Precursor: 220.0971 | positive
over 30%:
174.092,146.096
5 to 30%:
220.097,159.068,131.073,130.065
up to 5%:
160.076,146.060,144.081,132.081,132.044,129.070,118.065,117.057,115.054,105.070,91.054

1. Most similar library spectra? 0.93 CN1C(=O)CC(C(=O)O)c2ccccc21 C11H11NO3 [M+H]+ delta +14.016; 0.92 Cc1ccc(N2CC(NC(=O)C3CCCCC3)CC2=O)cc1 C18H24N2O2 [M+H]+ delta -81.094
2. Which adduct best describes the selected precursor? [M+H]+
3. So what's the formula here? C12H13NO3
4. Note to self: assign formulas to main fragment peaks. 174.092 C11H12NO+, 159.068 C10H9NO+, 146.096 C10H12N+, 146.060 C9H8NO+, 132.081 C9H10N+, 131.073 C9H9N+, 130.065 C9H8N+, 117.057 C8H7N+
5. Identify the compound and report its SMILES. CN1C(=O)CC(C)(C(=O)O)c2ccccc21
6. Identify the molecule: 1,4-dimethyl-2-oxo-1,2,3,4-tetrahydroquinoline-4-carboxylic acid
7. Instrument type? Orbitrap ID-X
8. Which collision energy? stepped or merged NCE 20/30/60
